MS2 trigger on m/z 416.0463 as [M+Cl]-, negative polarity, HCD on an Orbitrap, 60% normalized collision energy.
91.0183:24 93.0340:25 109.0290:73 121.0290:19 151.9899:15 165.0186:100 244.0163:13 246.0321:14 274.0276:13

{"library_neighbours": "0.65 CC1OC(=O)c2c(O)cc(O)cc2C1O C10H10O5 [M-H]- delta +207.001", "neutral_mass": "381.0768", "candidate_formulas": "C21H16ClNO4 (+0.3 ppm), C23H7N7 (+1.6 ppm), C10H22F2N3O4PS2 (+3.0 ppm); 78 CHNOPSFCl formulas within 5 ppm", "formula": "C21H16ClNO4", "fragments": "274.0276 C14H9ClNO3-, 246.0321 C13H9ClNO2-, 244.0163 C13H7ClNO2-, 121.0290 C7H5O2-, 109.0290 C6H5O2-, 93.0340 C6H5O-, 91.0183 C6H3O-", "smiles": "c1(NC(=O)c2ccc3c(c2)OCO3)ccc(Cl)cc1C(O)c1ccccc1"}
